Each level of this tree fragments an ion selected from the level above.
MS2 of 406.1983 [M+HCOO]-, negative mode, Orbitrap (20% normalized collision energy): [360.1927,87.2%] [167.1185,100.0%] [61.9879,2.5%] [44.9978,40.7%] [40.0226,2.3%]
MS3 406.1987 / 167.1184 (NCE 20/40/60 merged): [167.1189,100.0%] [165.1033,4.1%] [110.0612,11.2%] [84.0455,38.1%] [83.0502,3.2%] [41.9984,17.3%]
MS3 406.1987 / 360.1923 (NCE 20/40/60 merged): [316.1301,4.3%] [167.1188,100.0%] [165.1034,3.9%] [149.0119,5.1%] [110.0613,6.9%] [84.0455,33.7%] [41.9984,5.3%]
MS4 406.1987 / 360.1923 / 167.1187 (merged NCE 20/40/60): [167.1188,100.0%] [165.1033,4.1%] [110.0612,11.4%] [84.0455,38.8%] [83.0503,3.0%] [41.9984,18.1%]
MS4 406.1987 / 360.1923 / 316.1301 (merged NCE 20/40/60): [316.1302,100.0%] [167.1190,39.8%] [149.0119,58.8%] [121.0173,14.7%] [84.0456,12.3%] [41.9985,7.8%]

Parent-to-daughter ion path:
C20H28N3O6-, minus C11H13NO5 gives C9H15N2O-
C20H28N3O6-, minus CH2O2 gives C19H26N3O4-, minus C10H11NO3 gives C9H15N2O-
C20H28N3O6-, minus CH2O2 gives C19H26N3O4-, minus C3H8 gives C16H18N3O4-
{"formula": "C19H27N3O4", "smiles": "CCOc1cc(NC(=O)N2CCC(NC(=O)C3CC3)CC2)ccc1OC"}
